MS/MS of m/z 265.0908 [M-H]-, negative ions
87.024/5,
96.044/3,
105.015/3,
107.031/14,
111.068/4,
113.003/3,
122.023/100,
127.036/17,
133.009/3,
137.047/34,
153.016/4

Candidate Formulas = C12H12F2N4O (+0.6 ppm), C14H16ClFN2 (-2.0 ppm), C11H19FO4S (-2.8 ppm), C10H17F2N2O2P (-5.6 ppm), C12H15FN4S (-7.8 ppm); 19 CHNOPSFCl formulas within 10 ppm
Formula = C12H12F2N4O
Precursor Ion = C12H11F2N4O-
Smiles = CCc1n[nH]c(NC(=O)Cc2cccc(F)c2F)n1
Name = 2-(2,3-difluorophenyl)-N-(3-ethyl-1H-1,2,4-triazol-5-yl)acetamide
Instrument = Bruker timsTOF Pro 2
Collision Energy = 60 eV
Ccs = 160.2
